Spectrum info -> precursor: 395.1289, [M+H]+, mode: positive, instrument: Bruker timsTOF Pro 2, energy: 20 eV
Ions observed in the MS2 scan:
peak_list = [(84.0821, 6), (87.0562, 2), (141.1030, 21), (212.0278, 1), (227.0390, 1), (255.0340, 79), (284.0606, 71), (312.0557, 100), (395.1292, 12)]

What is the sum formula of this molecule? C18H20ClFN4O3. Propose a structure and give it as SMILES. O=C1CN(C(=O)NC2CCN(c3ccc(F)c(Cl)c3)C2=O)CN1CC1CC1.
